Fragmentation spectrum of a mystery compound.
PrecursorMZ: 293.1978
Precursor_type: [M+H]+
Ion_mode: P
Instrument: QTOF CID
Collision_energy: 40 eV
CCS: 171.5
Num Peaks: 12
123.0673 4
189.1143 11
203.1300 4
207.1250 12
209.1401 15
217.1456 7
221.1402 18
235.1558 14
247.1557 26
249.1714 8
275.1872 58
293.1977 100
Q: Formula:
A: C15H24N4O2
Q: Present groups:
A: alcohol, pyrrolidine, pyrimidine
Q: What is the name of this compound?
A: {1-[6-(2-methyl-1,4-oxazepan-4-yl)pyrimidin-4-yl]pyrrolidin-2-yl}methanol
Q: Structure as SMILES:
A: O1CCCN(c2cc(N3CCCC3CO)ncn2)CC1C
